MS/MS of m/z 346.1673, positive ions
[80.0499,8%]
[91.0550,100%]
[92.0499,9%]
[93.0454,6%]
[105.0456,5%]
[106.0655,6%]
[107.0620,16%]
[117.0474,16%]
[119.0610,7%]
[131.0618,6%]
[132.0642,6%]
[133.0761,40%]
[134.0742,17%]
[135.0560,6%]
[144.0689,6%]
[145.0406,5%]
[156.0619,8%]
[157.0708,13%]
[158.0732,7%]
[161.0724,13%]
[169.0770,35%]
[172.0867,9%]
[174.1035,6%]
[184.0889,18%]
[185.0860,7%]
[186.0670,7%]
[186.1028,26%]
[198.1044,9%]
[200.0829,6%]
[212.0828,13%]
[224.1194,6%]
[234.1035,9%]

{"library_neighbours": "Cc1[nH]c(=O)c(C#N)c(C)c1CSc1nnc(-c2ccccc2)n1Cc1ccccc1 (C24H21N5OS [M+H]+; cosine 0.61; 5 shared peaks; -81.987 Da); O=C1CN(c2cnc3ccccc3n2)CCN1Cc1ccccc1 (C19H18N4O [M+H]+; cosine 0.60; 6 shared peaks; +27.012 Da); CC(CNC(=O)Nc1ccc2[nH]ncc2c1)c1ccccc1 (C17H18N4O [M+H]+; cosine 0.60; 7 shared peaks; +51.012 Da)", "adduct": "[M+H]+", "candidate_formulas": "C17H20FN5O2 (-0.2 ppm), C9H22ClF2N9O (-1.1 ppm), C14H24ClF4N3 (+1.6 ppm), C20H19N5O (+3.1 ppm), C10H25F2N7S2 (+5.6 ppm); 46 CHNOPSFCl formulas within 10 ppm", "formula": "C20H19N5O", "fragments": "169.0770 C11H9N2+; 133.0761 C8H9N2+; 91.0550 C7H7+", "diagnostic_ions": "91.0550 = benzyl/tropylium", "smiles": "Oc1nc(C2CC2)nc2c1CN(c1ccnc(Cc3ccccc3)n1)C2", "instrument": "Bruker timsTOF Pro 2", "collision_energy": "60 eV", "ccs": "193.2"}
